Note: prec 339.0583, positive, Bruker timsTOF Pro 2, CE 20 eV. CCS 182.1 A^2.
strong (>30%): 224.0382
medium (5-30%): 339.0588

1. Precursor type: [M+H]+
2. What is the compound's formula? C13H14N4O3S2
3. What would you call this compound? 4-(1,1-dioxo-1lambda6,2-thiazolidin-2-yl)-N-(5-methyl-1,3,4-thiadiazol-2-yl)benzamide
4. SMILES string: Cc1nnc(NC(=O)c2ccc(N3CCCS3(=O)=O)cc2)s1
